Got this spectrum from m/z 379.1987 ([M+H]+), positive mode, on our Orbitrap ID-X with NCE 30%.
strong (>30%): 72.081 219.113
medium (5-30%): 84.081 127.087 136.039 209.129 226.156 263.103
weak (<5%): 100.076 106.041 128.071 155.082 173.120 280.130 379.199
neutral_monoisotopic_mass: 378.1903. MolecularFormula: C18H26N4O5. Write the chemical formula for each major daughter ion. 226.156 C11H20N3O2+, 219.113 C12H15N2O2+, 136.039 C7H6NO2+, 84.081 C5H10N+, 72.081 C4H10N+. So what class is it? Organic acids and derivatives > Carboxylic acids and derivatives > Amino acids, peptides, and analogues. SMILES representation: NC(CCCCNC(=O)OCc1ccc([N+](=O)[O-])cc1)C(=O)N1CCCC1.
